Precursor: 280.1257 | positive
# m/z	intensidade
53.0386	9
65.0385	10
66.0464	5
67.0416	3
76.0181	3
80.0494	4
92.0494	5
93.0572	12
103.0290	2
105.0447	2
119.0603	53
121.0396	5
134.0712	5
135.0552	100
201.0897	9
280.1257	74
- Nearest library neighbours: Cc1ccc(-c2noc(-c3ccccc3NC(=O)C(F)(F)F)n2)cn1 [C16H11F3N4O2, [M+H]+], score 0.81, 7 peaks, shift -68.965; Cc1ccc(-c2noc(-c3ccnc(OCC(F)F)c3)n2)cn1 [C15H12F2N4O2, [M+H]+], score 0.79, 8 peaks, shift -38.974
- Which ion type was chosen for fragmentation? [M+H]+
- Exact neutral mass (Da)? 279.1183
- Which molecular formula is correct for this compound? C14H15F2N3O
- For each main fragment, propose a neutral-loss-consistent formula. 135.0552 C7H7N2O+; 119.0603 C7H7N2+; 93.0572 C6H7N+; 65.0385 C5H5+; 53.0386 C4H5+
- What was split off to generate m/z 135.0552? C7H9F2N
- Degrees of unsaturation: 8
- Please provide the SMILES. Cc1cncc(-c2noc(C3(C(F)F)CCCC3)n2)c1
- Instrument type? Orbitrap ID-X, MSn scans merged into one pseudo-MS2
- CE: merged NCE 20/40/60
